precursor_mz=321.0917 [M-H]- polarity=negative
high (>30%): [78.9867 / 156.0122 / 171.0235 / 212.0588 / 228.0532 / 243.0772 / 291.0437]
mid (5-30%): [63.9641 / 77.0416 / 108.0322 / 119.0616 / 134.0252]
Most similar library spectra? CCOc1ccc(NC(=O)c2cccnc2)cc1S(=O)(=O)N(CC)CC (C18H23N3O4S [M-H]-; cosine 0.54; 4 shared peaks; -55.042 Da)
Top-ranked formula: C15H18N2O4S
Structure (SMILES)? COc1cccc(CNc2ccc(S(C)(=O)=O)nc2)c1OC
Which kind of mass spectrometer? Bruker timsTOF Pro 2
Which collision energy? 40 eV
Collision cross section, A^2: 181.3
